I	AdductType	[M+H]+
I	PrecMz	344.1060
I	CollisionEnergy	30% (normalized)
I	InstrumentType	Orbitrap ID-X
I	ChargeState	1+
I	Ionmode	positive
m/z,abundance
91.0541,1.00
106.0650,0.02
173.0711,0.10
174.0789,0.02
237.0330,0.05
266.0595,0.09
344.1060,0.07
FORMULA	C17H17N3O3S
PRECURSOR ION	C17H18N3O3S+
FRAGMENTS	266.0595 C11H12N3O3S+; 237.0330 C10H9N2O3S+; 173.0711 C10H9N2O+; 91.0541 C7H7+
SMILES	CCc1nnc(-c2cccc(S(=O)(=O)NCc3ccccc3)c2)o1
